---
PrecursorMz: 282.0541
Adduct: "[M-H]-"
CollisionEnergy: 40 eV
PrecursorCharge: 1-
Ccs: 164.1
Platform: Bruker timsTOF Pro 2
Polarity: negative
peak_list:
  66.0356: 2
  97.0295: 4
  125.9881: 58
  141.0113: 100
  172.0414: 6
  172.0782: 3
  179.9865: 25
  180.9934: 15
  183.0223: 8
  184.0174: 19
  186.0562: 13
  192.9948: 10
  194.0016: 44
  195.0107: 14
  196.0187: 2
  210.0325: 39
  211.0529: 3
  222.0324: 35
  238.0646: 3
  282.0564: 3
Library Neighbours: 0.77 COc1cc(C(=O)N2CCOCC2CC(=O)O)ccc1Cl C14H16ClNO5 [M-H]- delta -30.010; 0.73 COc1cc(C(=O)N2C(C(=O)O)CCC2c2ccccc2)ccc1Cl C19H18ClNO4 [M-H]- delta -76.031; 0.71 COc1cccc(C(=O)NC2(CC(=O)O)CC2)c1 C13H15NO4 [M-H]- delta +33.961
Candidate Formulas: C13H14ClNO4 (+0.9 ppm), C12H14NO5P (+1.5 ppm), C8H14FN3O5S (-8.6 ppm); 35 CHNOPSFCl formulas within 10 ppm
Formula: C13H14ClNO4
Precursor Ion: C13H13ClNO4-
Fragments: 194.0016 C9H5ClNO2-, 141.0113 C7H6ClO-, 125.9881 C6H3ClO-
Smiles: COc1cc(C(=O)NC2CC(C(=O)O)C2)ccc1Cl
